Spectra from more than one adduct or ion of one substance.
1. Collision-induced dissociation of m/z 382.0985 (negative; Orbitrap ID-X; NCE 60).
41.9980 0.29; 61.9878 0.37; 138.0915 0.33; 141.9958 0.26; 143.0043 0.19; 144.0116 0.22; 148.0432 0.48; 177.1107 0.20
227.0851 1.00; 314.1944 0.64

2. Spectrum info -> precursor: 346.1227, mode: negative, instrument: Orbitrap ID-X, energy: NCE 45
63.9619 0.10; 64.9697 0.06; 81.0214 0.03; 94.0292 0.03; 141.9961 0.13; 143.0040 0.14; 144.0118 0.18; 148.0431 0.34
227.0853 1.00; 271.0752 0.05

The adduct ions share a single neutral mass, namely 347.1291 from 382.0985 as [M+Cl]-; 347.1300 from 346.1227 as [M-H]-.
Give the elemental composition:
C17H21N3O3S
MS2 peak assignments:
from the [M+Cl]- precursor, 148.0432 C5H10NO2S-, 144.0116 C5H6NO2S-, 141.9958 C5H4NO2S-, 41.9980 CNO-
Resolved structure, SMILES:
Cn1cc(S(=O)(=O)N2CCCCC2)cc1C(=O)Nc1ccccc1
Title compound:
1-METHYL-N-PHENYL-4-(PIPERIDINE-1-SULFONYL)-1H-PYRROLE-2-CARBOXAMIDE
